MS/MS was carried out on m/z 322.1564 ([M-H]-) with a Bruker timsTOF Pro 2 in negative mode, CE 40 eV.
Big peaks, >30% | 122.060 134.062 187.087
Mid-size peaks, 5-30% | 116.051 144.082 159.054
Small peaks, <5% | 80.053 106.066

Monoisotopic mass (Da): 323.1634
Possible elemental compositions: C19H21N3O2 (+0.9 ppm), C12H21N9S (-1.2 ppm), C18H26ClNO2 (-4.7 ppm); 29 CHNOPSFCl formulas within 10 ppm
Empirical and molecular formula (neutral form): C19H21N3O2
Give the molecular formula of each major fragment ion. 187.087 C11H11N2O-, 134.062 C8H8NO-, 122.060 C7H8NO-
Compute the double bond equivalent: 11
Any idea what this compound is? N-[(4,6-dimethyl-2-oxo-1,2-dihydropyridin-3-yl)methyl]-1-ethyl-1H-indole-3-carboxamide
Translate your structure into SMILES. CCn1cc(C(=O)NCc2c(C)cc(C)[nH]c2=O)c2ccccc21
